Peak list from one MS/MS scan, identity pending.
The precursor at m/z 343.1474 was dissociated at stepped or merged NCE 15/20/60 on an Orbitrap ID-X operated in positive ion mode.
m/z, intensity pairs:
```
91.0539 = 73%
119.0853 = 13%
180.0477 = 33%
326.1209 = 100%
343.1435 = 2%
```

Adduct [M+H]+ -> M = 343.1474 - 1.0073 = 342.1401 Da
Of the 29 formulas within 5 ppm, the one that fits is C19H22N2O2S (-0.2 ppm, RDBE 10).
Interpretation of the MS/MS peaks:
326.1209 C19H20NO2S+, loss of ammonia (H3N)
180.0477 C9H10NOS+, loss of C10H13NO
119.0853 C9H11+, loss of C10H12N2O2S
91.0539 C7H7+, loss of C12H16N2O2S; benzyl/tropylium
Annotation: C1CCCc2sc(NC(=O)C(CC)c3ccccc3)c(C(N)=O)c21, C19H22N2O2S
Other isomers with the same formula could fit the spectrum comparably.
